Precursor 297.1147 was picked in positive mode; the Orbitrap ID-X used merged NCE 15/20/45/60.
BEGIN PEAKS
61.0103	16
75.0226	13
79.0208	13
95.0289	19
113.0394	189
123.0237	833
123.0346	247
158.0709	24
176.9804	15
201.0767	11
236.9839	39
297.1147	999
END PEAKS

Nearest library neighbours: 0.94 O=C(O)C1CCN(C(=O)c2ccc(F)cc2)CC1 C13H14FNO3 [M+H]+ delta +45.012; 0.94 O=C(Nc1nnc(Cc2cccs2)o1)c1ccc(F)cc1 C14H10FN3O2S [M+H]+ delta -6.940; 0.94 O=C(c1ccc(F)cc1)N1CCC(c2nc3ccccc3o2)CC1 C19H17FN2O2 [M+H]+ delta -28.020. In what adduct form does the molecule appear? [M+H]+. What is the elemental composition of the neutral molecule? C16H13FN4O. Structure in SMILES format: Cn1cnc(-c2cccc(NC(=O)c3ccc(F)cc3)c2)n1.
